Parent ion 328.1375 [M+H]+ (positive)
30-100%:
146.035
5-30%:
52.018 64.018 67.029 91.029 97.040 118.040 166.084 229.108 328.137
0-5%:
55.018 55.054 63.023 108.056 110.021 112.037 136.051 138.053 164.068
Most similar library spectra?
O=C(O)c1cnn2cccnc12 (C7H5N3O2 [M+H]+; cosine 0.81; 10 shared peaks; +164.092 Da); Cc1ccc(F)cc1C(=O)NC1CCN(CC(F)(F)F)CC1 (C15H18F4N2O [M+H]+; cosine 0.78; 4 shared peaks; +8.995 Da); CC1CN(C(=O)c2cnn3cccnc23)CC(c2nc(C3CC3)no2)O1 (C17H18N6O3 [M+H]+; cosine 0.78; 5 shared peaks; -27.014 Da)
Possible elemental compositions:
C16H22FNO3S (-0.7 ppm), C14H16F3N5O (-1.4 ppm), C9H22N5O6P (-1.7 ppm), C13H20F3NO5 (+2.6 ppm); 21 CHNOPSFCl formulas within 5 ppm
Empirical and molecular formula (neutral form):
C14H16F3N5O
Identify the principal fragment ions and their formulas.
229.108 C12H13N4O+; 166.084 C7H11F3N+; 164.068 C7H9F3N+; 146.035 C7H4N3O+; 118.040 C6H4N3+; 64.018 C4H2N+; 55.018 C3H3O+; 52.018 C3H2N+
2D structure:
O=C(NC1CCN(CC(F)(F)F)CC1)c1cnn2ccncc12
Instrument:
Orbitrap ID-X, MSn scans merged into one pseudo-MS2
Collision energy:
NCE 20/30/40/60 merged
